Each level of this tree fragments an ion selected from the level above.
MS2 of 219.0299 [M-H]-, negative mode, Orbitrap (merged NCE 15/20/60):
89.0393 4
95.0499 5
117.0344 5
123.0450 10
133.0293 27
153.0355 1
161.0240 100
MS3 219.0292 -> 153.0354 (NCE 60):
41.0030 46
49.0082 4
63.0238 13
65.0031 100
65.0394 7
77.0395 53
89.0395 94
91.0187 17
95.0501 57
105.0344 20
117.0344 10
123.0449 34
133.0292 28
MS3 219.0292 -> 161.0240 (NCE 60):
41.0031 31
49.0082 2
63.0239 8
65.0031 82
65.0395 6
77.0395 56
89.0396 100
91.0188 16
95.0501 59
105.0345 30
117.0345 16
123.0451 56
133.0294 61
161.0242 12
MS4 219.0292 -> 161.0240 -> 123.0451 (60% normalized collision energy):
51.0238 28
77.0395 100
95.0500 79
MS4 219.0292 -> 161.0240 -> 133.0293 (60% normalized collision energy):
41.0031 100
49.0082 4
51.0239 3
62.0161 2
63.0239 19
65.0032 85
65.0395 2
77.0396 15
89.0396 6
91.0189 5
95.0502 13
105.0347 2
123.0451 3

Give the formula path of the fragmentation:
C11H7O5- -(C2H2O2)-> C9H5O3- -(CO)-> C8H5O2-
What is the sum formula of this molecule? C11H8O5
What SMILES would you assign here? c1cc2ccc(=O)oc2cc1OCC(=O)O
